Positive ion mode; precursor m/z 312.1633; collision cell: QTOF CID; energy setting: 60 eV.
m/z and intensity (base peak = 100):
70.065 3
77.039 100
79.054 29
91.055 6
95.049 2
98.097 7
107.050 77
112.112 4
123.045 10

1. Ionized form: [M+H]+
2. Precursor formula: C16H26NO3S+
3. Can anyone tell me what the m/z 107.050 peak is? C7H7O+
4. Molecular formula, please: C16H25NO3S
5. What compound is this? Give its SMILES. CCOc1cc(C)ccc1S(=O)(=O)N1CC(C)CC(C)C1
